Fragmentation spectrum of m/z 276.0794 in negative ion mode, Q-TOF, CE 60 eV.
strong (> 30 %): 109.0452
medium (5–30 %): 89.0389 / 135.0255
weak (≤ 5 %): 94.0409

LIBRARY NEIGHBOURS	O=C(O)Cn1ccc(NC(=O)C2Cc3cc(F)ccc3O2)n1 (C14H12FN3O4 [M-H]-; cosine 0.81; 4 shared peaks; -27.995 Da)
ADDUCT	[M-H]-
CANDIDATE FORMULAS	C13H12FN3O3 (+1.5 ppm), C10H13F2N3O4 (-2.7 ppm), C8H16ClN7S (-3.5 ppm); 33 CHNOPSFCl formulas within 10 ppm
FORMULA	C13H12FN3O3
SMILES	c1c(F)cccc1CC(=O)Nc1ccn(CC(=O)O)n1
